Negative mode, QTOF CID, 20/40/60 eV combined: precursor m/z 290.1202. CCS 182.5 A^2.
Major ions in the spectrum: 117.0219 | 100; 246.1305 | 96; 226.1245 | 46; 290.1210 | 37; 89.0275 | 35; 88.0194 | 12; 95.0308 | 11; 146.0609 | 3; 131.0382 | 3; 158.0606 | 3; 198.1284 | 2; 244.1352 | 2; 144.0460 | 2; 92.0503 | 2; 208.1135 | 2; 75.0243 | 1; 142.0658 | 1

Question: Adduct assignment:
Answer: [M-H]-
Question: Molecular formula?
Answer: C16H18FNO3
Question: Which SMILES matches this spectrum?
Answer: O=C(O)c1ccc(C(=O)NCCCC2C=CCC2)c(F)c1
Question: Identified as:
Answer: 4-{[3-(cyclopent-2-en-1-yl)propyl]carbamoyl}-3-fluorobenzoic acid
